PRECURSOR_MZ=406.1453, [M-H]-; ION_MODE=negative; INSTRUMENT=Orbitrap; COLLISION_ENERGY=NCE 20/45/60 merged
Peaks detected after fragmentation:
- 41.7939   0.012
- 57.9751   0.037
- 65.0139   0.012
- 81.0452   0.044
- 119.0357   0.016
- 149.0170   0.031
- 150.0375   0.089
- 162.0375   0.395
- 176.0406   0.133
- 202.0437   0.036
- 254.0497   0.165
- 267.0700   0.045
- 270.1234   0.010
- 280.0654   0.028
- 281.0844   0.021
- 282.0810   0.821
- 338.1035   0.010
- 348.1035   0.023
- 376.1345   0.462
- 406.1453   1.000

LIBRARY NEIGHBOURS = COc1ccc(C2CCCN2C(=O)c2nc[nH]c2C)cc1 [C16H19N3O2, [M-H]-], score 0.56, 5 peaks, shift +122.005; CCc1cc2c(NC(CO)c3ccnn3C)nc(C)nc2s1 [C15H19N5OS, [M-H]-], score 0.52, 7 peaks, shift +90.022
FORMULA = C20H21N7OS
FRAGMENTS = 376.1345 C19H18N7S-, 282.0810 C14H12N5S-, 267.0700 C14H11N4S-, 254.0497 C12H8N5S-, 202.0437 C10H8N3S-, 81.0452 C4H5N2-
GROUPS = alcohol, thiophene, pyrazole, pyrimidine
SMILES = Cn1cc(C(CO)Nc2nc(-c3cnccn3)nc3sc4c(c23)CCCC4)cn1
